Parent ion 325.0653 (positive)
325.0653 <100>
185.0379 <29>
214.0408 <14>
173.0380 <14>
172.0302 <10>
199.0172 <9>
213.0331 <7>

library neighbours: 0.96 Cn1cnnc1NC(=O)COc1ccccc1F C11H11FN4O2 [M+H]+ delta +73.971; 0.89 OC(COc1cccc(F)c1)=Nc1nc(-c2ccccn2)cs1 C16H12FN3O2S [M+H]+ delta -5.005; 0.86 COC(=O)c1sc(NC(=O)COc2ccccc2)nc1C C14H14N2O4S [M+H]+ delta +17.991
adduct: [M+H]+
formula: C14H13FN2O4S
precursor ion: C14H14FN2O4S+
groups: ester, amide, methoxy, benzene ring, thiazole, aryl fluoride
smiles: COC(=O)c1sc(NC(=O)COc2ccccc2F)nc1C
instrument: Orbitrap ID-X
collision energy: NCE 20
